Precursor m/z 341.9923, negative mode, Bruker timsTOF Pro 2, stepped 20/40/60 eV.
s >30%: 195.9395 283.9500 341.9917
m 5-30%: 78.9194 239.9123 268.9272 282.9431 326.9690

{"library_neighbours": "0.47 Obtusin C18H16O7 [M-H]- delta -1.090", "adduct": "[M-H]-", "formula": "C12H14BrN3O2S", "fragments": "326.9690 C11H10BrN3O2S-, 283.9500 C9H7BrN3OS-, 78.9194 Br-", "smiles": "COc1ccc(-c2nnc(SCCCO)[nH]2)cc1Br"}
